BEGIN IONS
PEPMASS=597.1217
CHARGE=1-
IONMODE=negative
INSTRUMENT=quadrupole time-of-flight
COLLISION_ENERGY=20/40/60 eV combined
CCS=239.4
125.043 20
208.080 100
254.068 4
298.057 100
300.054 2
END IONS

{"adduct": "[2M-H]-", "formula": "C13H17NO3S2", "precursor_ion": "C26H33N2O6S4-", "smiles": "CCc1sc(C(=O)NC2(C(=O)O)CCSC2)cc1C"}
